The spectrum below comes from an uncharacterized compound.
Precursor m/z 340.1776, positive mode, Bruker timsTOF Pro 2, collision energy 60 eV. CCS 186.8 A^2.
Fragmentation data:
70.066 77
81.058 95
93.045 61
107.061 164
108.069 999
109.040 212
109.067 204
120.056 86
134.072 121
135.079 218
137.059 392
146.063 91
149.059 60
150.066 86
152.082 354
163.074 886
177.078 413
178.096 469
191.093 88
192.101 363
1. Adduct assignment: [M+H]+
2. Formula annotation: C18H21N5O2
3. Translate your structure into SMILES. COc1cncc(N2CCN(C(C)c3nc4ccccc4o3)CC2)n1
